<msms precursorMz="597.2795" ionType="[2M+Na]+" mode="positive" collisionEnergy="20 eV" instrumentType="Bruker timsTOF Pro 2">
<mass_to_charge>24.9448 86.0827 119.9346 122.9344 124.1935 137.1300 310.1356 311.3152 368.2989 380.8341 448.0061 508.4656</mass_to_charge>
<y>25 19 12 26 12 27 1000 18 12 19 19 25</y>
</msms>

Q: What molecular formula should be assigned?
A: C13H19F2N3O2
Q: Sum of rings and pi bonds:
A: 5
Q: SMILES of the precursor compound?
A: Cc1nn(C)c(C)c1CC(=O)N1CCC(O)(C(F)F)C1
